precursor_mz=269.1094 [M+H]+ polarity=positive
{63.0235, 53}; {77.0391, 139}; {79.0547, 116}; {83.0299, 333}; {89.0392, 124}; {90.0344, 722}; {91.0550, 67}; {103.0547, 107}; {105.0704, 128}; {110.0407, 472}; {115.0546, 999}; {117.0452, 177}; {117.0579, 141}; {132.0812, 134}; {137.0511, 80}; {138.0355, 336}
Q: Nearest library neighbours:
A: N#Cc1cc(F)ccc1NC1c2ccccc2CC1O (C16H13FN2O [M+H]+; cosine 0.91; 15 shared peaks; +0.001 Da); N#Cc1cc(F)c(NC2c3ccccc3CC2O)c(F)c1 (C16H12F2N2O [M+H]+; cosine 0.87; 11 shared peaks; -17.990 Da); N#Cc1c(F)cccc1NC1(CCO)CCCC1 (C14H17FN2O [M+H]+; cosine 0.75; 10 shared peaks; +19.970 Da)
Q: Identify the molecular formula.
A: C16H13FN2O
Q: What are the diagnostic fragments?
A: 77.0391 = phenyl
Q: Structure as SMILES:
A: N#Cc1c(F)cccc1NC1c2ccccc2CC1O
Q: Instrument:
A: Bruker timsTOF Pro 2
Q: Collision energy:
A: 60 eV
Q: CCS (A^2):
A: 158.0
